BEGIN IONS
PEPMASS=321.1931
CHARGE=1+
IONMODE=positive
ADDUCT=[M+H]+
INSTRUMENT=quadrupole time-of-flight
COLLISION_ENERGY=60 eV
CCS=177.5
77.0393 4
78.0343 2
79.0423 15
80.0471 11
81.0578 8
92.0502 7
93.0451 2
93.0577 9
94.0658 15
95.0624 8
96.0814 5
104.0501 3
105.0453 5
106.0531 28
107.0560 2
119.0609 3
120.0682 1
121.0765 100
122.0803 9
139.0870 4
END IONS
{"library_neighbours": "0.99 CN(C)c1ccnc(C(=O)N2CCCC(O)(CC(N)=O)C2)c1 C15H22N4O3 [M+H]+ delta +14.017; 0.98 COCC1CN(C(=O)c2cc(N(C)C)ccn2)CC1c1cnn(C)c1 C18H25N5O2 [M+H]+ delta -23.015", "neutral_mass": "320.1848", "formula": "C16H24N4O3", "fragments": "121.0765 C7H9N2+; 106.0531 C6H6N2+; 94.0658 C6H8N+; 93.0577 C6H7N+; 79.0423 C5H5N+", "rdbe": "7", "smiles": "CNC(=O)CC1(O)CCCN(C(=O)c2cc(N(C)C)ccn2)C1", "name": "2-{1-[4-(dimethylamino)pyridine-2-carbonyl]-3-hydroxypiperidin-3-yl}-N-methylacetamide"}
